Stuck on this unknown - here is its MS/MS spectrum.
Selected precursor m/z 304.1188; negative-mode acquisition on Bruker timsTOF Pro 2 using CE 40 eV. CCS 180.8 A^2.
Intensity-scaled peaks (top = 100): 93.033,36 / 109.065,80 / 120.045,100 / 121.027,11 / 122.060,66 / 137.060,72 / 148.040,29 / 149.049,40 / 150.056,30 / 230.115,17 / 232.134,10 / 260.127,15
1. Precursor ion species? [M-H]-
2. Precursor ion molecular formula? C16H18NO5-
3. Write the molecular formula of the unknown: C16H19NO5
4. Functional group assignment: carboxylic acid, amide, furan
5. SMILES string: O=C(O)C1c2ccoc2CCN1C(=O)C1OCC2CCCC21
